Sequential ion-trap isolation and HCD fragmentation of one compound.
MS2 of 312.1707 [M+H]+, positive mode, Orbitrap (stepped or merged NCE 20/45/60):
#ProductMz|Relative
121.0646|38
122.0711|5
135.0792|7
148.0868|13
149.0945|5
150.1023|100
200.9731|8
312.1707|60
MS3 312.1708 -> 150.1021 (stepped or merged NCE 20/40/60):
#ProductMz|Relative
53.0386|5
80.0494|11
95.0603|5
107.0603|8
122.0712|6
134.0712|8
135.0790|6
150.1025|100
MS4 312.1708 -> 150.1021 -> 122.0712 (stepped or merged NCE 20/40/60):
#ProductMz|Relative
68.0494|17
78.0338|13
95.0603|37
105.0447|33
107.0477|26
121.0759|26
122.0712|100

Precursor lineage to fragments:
C18H22N3O2+ -(C10H10O2)-> C8H12N3+ -(C2H4)-> C6H8N3+
Question: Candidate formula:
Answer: C18H21N3O2
Question: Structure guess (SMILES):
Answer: N1CCN(C(=O)CCc2ccc(OC)cc2)c2cc(C)cnc21
